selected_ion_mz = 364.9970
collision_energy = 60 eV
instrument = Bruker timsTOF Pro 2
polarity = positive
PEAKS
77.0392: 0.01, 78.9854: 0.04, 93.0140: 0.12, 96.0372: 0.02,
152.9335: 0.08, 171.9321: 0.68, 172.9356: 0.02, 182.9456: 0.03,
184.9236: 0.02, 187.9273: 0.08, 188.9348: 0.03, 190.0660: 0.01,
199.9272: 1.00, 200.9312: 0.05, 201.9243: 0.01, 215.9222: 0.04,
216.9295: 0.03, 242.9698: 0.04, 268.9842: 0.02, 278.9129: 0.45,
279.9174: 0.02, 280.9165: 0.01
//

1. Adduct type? [M+H]+
2. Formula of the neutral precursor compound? C12H14BrFN2O3S
3. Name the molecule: 1-(5-bromo-2-fluoro-3-methanesulfonylbenzoyl)piperazine
4. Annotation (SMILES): O=S(C)(=O)c1cc(Br)cc(C(=O)N2CCNCC2)c1F
